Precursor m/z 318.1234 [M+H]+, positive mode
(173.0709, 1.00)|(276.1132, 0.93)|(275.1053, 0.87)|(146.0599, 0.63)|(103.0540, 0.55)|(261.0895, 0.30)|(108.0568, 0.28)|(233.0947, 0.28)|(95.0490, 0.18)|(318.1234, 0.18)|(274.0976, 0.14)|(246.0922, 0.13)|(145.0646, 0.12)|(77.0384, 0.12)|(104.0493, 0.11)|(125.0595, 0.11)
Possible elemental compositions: C9H13F2N9O2 (+0.3 ppm), C19H15N3O2 (-1.0 ppm), C10H21ClFN3O5 (+2.4 ppm); 27 CHNOPSFCl formulas within 5 ppm
Molecular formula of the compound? C19H15N3O2
PRECURSOR_FORMULA: C19H16N3O2+
Neutral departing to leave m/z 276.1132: C2H2O
Signature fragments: 77.0384 = phenyl
Assigned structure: c1ccccc1-c1cc(=O)n2[nH]c(-c3cccc(OC)c3)cc2n1
MS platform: Orbitrap ID-X
Which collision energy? NCE 60%
